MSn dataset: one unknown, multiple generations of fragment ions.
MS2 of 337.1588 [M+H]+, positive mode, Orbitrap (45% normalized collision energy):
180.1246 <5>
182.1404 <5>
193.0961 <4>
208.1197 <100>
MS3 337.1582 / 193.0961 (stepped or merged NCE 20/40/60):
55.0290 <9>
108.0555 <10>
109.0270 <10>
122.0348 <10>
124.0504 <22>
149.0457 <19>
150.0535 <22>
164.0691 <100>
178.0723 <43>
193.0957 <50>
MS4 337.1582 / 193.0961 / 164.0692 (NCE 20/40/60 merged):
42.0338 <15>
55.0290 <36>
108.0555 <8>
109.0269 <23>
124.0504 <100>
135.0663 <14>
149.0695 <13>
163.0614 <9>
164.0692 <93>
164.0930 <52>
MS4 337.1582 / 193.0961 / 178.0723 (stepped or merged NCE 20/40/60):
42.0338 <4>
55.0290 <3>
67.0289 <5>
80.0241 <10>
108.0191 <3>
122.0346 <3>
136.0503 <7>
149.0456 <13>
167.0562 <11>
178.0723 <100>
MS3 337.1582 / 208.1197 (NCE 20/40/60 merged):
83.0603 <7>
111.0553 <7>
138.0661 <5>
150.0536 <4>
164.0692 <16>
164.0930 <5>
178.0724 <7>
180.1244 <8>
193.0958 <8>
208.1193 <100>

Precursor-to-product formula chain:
C15H19F2N6O+, minus C7H8F2N gives C8H11N5O+, minus CH3N gives C7H8N4O+
C15H19F2N6O+, minus C7H8F2N gives C8H11N5O+, minus CH3 gives C7H8N5O+
C15H19F2N6O+, minus C6H5F2N gives C9H14N5O+
Formula:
C15H18F2N6O
Proposed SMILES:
CN(C)c1ncc(NC(=O)Nc2cc(F)cc(F)c2)c(N(C)C)n1
